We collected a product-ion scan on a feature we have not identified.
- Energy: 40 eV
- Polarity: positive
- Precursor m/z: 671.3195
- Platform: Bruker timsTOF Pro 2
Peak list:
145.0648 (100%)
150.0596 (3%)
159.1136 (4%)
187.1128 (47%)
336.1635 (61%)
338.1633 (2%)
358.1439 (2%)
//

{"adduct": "[2M+H]+", "precursor_ion": "C36H51N2O6S2+", "fragments": "336.1635 C18H26NO3S+; 187.1128 C13H15O+; 145.0648 C10H9O+", "formula": "C18H25NO3S", "rdbe": "7", "smiles": "CC(C)c1ccc(C2CC2C(=O)NCC2CCS(=O)(=O)C2)cc1"}
